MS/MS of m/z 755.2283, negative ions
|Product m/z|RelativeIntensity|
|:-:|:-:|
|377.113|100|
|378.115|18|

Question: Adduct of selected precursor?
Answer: [2M-H]-
Question: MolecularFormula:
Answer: C19H17F3N2O3
Question: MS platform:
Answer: Bruker timsTOF Pro 2
Question: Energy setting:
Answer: 20 eV
Question: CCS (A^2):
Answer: 263.1
